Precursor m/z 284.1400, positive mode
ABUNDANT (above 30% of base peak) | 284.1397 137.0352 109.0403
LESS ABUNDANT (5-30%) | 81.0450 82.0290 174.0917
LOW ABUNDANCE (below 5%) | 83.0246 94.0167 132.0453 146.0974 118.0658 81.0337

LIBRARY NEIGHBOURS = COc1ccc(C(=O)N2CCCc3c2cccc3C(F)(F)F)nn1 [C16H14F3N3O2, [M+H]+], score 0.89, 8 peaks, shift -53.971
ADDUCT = [M+H]+
NEUTRAL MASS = 283.1321
FORMULA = C16H17N3O2
SMILES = c12ccccc1N(C(=O)c1ccc(OC)nn1)CCCC2
NAME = 1-(6-methoxypyridazine-3-carbonyl)-2,3,4,5-tetrahydro-1H-1-benzazepine
INSTRUMENT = Bruker timsTOF Pro 2
COLLISION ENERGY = 20/40/60 eV combined
CCS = 162.8
